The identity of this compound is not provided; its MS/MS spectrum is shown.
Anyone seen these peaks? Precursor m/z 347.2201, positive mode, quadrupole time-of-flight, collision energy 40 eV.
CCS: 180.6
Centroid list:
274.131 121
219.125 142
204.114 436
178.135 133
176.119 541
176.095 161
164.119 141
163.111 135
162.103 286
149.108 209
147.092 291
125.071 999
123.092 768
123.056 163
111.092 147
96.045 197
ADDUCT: [M+H]+
PRECURSOR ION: C17H27N6O2+
FORMULA: C17H26N6O2
SMILES: CCCc1noc(CNC2CC(=O)N(C)C2c2c(C)nn(C)c2C)n1
